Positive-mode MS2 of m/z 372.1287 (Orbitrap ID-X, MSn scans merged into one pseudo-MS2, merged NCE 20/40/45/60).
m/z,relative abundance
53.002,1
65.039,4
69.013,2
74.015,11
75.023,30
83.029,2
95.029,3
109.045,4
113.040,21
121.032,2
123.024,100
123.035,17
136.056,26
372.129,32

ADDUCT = [M+H]+
CANDIDATE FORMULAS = C18H18FN5OS (-0.5 ppm), C16H20F2N3O3P (+1.0 ppm), C13H13F4N9 (-4.3 ppm); 49 CHNOPSFCl formulas within 5 ppm
FORMULA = C18H18FN5OS
FRAGMENTS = 136.056 C8H7FN+; 123.024 C7H4FO+; 109.045 C7H6F+; 95.029 C6H4F+; 75.023 C6H3+
DIAGNOSTIC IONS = 109.045 = fluorobenzyl
CLASS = Benzenoids > Benzene and substituted derivatives > Benzoic acids and derivatives
SMILES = CC(C)Nc1cc(-c2csc(N(C)C(=O)c3ccc(F)cc3)n2)ncn1
NAME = FITM
